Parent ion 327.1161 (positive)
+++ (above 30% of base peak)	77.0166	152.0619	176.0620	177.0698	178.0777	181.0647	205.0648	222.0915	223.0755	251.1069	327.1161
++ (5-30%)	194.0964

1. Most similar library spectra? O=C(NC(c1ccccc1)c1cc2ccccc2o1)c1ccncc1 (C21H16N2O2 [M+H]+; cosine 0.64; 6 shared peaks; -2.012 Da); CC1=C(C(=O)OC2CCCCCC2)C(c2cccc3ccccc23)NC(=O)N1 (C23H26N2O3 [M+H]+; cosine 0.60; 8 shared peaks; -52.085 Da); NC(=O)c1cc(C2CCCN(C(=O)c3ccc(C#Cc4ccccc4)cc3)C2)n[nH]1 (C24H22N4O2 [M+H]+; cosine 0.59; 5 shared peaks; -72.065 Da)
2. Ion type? [M+H]+
3. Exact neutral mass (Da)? 326.1089
4. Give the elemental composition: C18H18N2O2S
5. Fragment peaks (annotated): 251.1069 C17H15O2+; 223.0755 C15H11O2+; 222.0915 C15H12NO+; 205.0648 C15H9O+; 178.0777 C14H10+; 177.0698 C14H9+; 176.0620 C14H8+; 77.0166 CH5N2S+
6. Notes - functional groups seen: ester; benzene ring
7. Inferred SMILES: CCOC(=O)C1=C(C)NC(=S)NC1c1ccc2ccccc2c1
8. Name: ethyl 6-methyl-4-(2-naphthyl)-2-thioxo-1,2,3,4-tetrahydro-5-pyrimidinecarboxylate
9. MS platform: Orbitrap ID-X, MSn scans merged into one pseudo-MS2
10. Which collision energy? NCE 20/30/40/60 merged
